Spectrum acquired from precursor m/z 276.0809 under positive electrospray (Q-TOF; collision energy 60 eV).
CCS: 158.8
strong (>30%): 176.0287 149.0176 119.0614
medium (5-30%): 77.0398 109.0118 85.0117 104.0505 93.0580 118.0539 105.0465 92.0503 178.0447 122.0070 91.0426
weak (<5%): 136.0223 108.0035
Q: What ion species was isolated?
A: [M+H]+
Q: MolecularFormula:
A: C13H13N3O2S
Q: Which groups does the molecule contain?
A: lactone, thioether, benzene ring
Q: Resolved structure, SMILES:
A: CC1CC(Sc2ncn(-c3ccccc3)n2)C(=O)O1
